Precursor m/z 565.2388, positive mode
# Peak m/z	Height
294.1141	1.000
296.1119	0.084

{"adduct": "[2M+Na]+", "neutral_mass": "271.1242", "formula": "C13H21NO3S", "fragments": "294.1141 C13H21NNaO3S+", "rdbe": "4", "instrument": "Bruker timsTOF Pro 2", "collision_energy": "stepped 20/40/60 eV", "ccs": "234.5"}
